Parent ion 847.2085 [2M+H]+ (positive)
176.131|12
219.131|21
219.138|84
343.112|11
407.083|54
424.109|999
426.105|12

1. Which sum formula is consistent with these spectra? C19H22ClN3O4S
2. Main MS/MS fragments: 424.109 C19H23ClN3O4S+; 407.083 C19H20ClN2O4S+
3. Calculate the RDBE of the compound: 10
4. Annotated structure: COc1ccc(S(=O)(=O)Nc2ccc(N3CCCCC3)cc2C(N)=O)cc1Cl
5. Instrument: Bruker timsTOF Pro 2
6. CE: 20/40/60 eV combined
7. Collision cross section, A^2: 282.8
